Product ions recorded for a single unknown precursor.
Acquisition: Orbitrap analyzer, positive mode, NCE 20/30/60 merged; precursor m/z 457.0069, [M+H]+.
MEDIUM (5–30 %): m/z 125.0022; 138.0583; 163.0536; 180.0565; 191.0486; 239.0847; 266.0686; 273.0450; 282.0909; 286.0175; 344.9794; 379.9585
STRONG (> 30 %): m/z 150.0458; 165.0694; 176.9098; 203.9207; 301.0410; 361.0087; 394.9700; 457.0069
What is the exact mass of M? 456.0000. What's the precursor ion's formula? C17H16BrClFN4O3+. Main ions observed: 394.9700 C15H10BrClFN4O+, 379.9585 C15H9BrClFN3O+, 361.0087 C15H11BrFN4O+, 203.9207 C6H4BrClN+, 180.0565 C8H7FN3O+. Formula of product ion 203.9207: C6H4BrClN+. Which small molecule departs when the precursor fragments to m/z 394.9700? C2H6O2. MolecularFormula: C17H15BrClFN4O3. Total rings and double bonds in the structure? 11. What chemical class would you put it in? Organoheterocyclic compounds / Benzimidazoles. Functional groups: amide; alcohol; aniline nitrogen; benzene ring; imidazole; aryl fluoride; aryl chloride. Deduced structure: Cn1cnc2c(F)c(Nc3ccc(Br)cc3Cl)c(C(=O)NOCCO)cc21. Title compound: Selumetinib.
